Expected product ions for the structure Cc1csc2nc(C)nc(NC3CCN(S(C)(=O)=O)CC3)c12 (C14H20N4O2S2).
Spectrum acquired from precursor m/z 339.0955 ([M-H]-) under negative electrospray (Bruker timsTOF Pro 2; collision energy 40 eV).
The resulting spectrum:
strong (>30%): 261.118
medium (5-30%): 177.050 178.045 204.060 232.092
weak (<5%): 78.986
Ion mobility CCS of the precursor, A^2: 179.2
